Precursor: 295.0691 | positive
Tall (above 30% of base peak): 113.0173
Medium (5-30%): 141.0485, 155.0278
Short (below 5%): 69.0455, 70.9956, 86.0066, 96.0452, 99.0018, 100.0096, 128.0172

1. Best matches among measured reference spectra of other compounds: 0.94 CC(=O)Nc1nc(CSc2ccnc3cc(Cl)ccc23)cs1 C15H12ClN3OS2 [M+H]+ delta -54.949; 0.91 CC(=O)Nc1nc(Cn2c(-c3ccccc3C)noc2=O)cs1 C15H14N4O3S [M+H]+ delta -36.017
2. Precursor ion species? [M+H]+
3. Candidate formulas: C12H14N4OS2 (+3.1 ppm), C11H10F4N2O3 (-3.2 ppm), C13H17Cl2FO2 (+9.7 ppm); 60 CHNOPSFCl formulas within 10 ppm
4. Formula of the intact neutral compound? C12H14N4OS2
5. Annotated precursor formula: C12H15N4OS2+
6. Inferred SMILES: CC(=O)Nc1nc(CSc2nccn2C2CC2)cs1
7. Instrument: Bruker timsTOF Pro 2
8. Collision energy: 40 eV
9. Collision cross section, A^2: 162.3
